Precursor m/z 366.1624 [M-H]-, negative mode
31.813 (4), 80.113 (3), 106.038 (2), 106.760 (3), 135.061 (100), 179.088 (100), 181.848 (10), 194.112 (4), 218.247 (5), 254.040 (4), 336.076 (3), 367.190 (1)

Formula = C21H22FN3O2
Smiles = Cc1ccc2[nH]c(CNC(=O)C3(c4cccc(F)c4)CCOCC3)nc2c1
Name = 4-(3-fluorophenyl)-N-[(5-methyl-1H-1,3-benzodiazol-2-yl)methyl]oxane-4-carboxamide
Instrument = Bruker timsTOF Pro 2
Collision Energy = 40 eV
Ccs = 197.8
